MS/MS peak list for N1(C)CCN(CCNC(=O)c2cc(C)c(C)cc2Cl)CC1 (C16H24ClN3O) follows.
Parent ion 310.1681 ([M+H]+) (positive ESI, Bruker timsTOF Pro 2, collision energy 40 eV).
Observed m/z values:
167.027 = 100 C9H8ClO+
210.069 = 92 C11H13ClNO+
139.032 = 7 C8H8Cl+
127.124 = 3 C7H15N2+
103.055 = 3 C8H7+
101.108 = 2 C5H13N2+
